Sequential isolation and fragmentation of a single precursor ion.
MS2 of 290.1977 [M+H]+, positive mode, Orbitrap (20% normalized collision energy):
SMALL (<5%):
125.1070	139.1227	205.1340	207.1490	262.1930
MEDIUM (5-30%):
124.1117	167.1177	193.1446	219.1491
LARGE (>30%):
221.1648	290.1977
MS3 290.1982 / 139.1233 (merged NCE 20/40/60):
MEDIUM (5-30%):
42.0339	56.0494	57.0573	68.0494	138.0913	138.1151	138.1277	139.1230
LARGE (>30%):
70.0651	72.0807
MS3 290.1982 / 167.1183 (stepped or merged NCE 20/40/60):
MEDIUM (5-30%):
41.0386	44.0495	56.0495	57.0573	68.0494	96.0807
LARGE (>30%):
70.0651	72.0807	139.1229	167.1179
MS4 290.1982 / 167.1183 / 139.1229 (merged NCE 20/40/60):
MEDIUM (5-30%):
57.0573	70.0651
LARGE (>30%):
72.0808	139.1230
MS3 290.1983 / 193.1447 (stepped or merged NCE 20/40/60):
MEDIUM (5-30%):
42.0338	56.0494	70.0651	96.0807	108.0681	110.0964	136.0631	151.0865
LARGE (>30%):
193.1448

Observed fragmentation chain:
C15H24N5O+, minus C7H9N3O gives C8H15N2+
C15H24N5O+, minus C6H9N3 gives C9H15N2O+, minus CO gives C8H15N2+
C15H24N5O+, minus C5H7NO gives C10H17N4+
Formula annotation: C15H23N5O
Which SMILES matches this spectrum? O=C1C(N2CCCC(Cn3ccnn3)C2)CCN1C1CC1
